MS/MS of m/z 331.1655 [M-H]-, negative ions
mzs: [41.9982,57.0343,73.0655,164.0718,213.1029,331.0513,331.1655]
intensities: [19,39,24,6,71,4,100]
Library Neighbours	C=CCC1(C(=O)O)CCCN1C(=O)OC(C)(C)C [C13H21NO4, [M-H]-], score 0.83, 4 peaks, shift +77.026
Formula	C18H24N2O4
Diagnostic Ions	41.9982 = cyanate
Smiles	CC(C)(C)OC(=O)N1CC2CC1C(C(=O)O)N2Cc1ccccc1
Instrument	Orbitrap ID-X
Collision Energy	NCE 20/30/60 merged
